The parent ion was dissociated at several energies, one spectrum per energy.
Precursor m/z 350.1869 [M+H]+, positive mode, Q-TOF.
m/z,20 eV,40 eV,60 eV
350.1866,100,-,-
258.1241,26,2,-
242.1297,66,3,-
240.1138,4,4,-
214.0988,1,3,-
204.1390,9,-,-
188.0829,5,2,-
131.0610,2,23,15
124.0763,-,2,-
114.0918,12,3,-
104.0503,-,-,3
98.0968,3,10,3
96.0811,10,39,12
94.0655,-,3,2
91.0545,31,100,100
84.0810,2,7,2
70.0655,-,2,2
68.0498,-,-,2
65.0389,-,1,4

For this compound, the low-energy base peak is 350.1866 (C21H24N3O2+) and the high-energy base peak is 91.0545 (C7H7+).
Q: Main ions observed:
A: 258.1241 C14H16N3O2+; 242.1297 C14H16N3O+; 131.0610 C8H7N2+; 114.0918 C6H12NO+; 98.0968 C6H12N+; 96.0811 C6H10N+; 91.0545 C7H7+
Q: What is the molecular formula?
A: C21H23N3O2
Q: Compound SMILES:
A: N#Cc1ccccc1NC(=O)CN1CCC(OCc2ccccc2)CC1
